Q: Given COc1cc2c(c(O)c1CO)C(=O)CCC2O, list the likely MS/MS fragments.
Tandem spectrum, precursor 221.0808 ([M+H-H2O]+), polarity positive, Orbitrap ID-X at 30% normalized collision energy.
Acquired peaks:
117.0698	23
121.0652	3	C8H9O+
133.0649	4	C9H9O+
135.0806	3	C9H11O+
145.0649	100	C10H9O+
147.0804	5	C10H11O+
161.0597	12	C10H9O2+
163.0753	15	C10H11O2+
173.0601	74	C11H9O2+
175.0760	5	C11H11O2+
189.0547	22	C11H9O3+
191.0704	41	C11H11O3+
203.0706	18	C12H11O3+
221.0812	74	C12H13O4+
